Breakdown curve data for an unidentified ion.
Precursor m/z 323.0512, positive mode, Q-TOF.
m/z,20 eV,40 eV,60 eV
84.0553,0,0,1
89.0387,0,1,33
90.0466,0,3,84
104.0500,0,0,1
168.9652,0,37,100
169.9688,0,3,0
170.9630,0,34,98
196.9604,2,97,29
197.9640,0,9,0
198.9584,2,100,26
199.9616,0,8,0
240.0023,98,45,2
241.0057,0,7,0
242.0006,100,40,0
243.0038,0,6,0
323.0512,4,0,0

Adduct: [M+H]+
Fragments: 240.0023 C10H11BrNO+; 196.9604 C8H6BrO+; 168.9652 C7H6Br+; 90.0466 C7H6+; 89.0387 C7H5+
Formula: C13H15BrN4O
Smiles: Cc1ccc(Br)cc1C(=O)NCCn1cnnc1C
